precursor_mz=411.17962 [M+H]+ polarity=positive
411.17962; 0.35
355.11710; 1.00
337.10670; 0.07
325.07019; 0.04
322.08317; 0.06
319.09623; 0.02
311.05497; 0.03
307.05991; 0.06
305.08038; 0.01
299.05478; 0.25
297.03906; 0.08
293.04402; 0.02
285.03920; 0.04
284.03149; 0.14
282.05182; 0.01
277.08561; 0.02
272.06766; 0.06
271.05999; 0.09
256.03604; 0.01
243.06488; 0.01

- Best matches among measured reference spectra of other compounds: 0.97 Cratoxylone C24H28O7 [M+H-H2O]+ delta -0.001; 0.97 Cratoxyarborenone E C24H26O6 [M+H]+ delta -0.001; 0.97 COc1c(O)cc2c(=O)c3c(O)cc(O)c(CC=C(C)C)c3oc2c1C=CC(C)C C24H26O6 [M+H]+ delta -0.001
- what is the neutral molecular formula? C24H26O6
- Which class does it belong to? Organoheterocyclic compounds / Benzopyrans
- What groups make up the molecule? phenol; methoxy; benzene ring; prenyl
- In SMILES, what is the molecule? COc1c(O)cc2oc3cc(O)c4c(c3c(=O)c2c1CC=C(C)C)OC(C)(C)CC4
- Record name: 1-Isomangostin
- What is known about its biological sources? Garcinia mangostana
- MS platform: Orbitrap ID-X
- Collision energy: stepped or merged NCE 20/30/60
